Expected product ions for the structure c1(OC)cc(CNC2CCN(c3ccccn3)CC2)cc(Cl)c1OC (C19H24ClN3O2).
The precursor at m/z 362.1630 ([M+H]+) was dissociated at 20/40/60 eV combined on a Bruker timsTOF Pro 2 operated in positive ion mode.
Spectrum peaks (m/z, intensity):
77.0396; 5 <C6H5+> / 120.0214; 4 / 141.0110; 6 <C7H6ClO+> / 161.1081; 4 <C10H13N2+> / 185.0372; 100 <C9H10ClO2+> / 362.1632; 10 <C19H25ClN3O2+>
